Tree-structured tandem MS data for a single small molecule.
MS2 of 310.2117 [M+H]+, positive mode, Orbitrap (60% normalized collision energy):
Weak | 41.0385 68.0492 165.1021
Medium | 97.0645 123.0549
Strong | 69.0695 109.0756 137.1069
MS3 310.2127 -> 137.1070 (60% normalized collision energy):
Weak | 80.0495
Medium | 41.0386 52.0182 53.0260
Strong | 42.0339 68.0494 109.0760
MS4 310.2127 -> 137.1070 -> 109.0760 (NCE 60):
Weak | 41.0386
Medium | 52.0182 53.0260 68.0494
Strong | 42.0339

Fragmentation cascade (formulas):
C16H28N3O3+ -(C8H15NO3)-> C8H13N2+ -(C2H4)-> C6H9N2+
Neutral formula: C16H27N3O3
Structure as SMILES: CC(C)(CCC(=O)OC)NC(=O)Cc1c(C)nn(CC)c1C
